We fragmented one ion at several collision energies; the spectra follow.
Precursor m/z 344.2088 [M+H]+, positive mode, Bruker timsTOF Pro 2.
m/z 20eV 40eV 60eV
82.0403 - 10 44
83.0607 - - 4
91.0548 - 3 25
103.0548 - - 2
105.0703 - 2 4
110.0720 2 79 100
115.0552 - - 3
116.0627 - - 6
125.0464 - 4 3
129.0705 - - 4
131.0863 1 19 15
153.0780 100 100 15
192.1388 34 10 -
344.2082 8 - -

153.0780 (C6H9N4O+) rules the low-energy spectrum, and 110.0720 (C5H8N3+) rules the high-energy one.
{"formula": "C18H25N5O2", "smiles": "C(=O)(NCc1nncn1CC)N1CCOC(CCc2ccccc2)C1"}
